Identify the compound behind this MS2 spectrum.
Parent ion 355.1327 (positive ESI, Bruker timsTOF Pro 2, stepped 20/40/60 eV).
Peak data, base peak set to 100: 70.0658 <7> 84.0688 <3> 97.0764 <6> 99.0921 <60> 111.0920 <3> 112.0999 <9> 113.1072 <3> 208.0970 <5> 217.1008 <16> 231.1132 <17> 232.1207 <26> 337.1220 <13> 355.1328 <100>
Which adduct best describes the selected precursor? [M+H]+. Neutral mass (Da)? 354.1249. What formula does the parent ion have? C16H23N2O5S+. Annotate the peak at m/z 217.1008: C9H17N2O2S+. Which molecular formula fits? C16H22N2O5S. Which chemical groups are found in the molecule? carboxylic acid; tertiary amine; sulfonamide; benzene ring; piperazine. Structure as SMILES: O=C(O)c1cccc(OCCN2CCN(S(=O)(=O)C3CC3)CC2)c1.
